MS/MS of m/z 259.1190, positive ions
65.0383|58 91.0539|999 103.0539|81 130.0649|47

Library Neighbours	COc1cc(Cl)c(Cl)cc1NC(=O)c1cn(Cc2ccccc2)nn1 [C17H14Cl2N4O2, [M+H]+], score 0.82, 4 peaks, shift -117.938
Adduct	[M+H]+
Formula	C13H14N4O2
Groups	amide, alcohol, benzene ring
Smiles	O=C(c1cn(Cc2ccccc2)nn1)N1CC(O)C1
Instrument	Orbitrap ID-X
Collision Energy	NCE 60
